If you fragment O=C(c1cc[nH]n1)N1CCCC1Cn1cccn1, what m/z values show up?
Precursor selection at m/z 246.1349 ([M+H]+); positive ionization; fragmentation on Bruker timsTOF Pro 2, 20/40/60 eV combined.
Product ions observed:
84.081 13
95.024 37
178.099 100
246.135 5
Ion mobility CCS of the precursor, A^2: 151.3
